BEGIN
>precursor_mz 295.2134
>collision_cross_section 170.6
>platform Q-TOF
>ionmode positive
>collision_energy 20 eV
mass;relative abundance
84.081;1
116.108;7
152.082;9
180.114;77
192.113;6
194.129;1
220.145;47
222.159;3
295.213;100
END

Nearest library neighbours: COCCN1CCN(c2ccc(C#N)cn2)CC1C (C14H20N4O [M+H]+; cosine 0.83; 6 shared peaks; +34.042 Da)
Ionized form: [M+H]+
Assigned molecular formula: C15H26N4O2
Annotate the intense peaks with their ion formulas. 220.145 C12H18N3O+; 180.114 C9H14N3O+; 152.082 C7H10N3O+
Functional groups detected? methoxy; tertiary amine; piperazine
SMILES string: CC1CN(c2ccc(OCC)nn2)CC(C)N1CCOC
